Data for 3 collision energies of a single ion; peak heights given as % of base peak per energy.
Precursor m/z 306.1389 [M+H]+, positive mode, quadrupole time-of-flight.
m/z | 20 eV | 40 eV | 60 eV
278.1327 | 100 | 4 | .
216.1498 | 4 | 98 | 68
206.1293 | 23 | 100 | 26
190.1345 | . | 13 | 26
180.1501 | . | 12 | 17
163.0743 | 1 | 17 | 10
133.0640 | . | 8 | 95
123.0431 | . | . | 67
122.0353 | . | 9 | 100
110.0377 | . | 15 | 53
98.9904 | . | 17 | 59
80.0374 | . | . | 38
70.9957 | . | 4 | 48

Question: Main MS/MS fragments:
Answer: 206.1293 C11H16N3O+; 190.1345 C11H16N3+; 180.1501 C10H18N3+; 163.0743 C8H9N3O+; 123.0431 C5H5N3O+; 122.0353 C5H4N3O+; 80.0374 C4H4N2+
Question: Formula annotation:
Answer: C14H19N5OS
Question: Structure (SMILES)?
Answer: Cc1nnsc1C(=O)Nc1cc(CC2CCCCC2)n[nH]1
